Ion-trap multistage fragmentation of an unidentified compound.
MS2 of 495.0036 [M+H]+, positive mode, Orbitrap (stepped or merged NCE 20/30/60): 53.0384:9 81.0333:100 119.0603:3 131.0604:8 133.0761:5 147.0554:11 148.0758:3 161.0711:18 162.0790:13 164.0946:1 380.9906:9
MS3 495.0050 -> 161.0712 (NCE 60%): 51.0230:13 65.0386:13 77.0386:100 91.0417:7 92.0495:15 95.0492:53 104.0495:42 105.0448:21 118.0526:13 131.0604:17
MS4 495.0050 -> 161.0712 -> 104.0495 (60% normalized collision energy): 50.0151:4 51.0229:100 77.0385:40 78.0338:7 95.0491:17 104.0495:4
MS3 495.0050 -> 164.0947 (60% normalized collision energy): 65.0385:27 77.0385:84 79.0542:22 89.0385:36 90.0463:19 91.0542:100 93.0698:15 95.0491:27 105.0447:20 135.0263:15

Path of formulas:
C20H20BrN2O4S2+ -(C11H11BrO3S2)-> C9H9N2O+ -(C2H3NO)-> C7H6N+
C20H20BrN2O4S2+ -(C11H8BrO3S2)-> C9H12N2O+
Question: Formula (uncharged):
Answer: C20H19BrN2O4S2
Question: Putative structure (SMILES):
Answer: COc1ccc(C=NNS(=O)(=O)c2ccc(Br)cc2)cc1CSCc1ccco1
